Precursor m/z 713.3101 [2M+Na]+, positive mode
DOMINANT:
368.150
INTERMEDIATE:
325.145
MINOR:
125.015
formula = C17H20FN5O2
fragments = 368.150 C17H20FN5NaO2+
smiles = Cc1cc(C(=O)N2CCCN(C(N)=O)CC2)nn1-c1cccc(F)c1
instrument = Bruker timsTOF Pro 2
collision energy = 60 eV
ccs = 253.8
